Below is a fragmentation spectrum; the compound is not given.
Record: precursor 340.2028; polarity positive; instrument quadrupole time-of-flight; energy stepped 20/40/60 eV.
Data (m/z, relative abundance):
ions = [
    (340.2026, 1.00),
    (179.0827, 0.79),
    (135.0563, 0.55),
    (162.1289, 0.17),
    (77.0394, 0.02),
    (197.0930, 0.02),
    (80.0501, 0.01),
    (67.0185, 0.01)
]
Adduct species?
[M+H]+
Can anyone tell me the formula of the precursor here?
C20H26N3O2+
Main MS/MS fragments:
179.0827 C9H11N2O2+, 162.1289 C11H16N+, 135.0563 C7H7N2O+
From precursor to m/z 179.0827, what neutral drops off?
C11H15N
Which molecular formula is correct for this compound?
C20H25N3O2
Sum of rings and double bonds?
10
Functional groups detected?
amide; benzene ring; piperidine; pyrazole
SMILES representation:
CC1Cc2c(C(=O)N3CCC(c4ccccc4)CC3)n[nH]c2C(C)O1
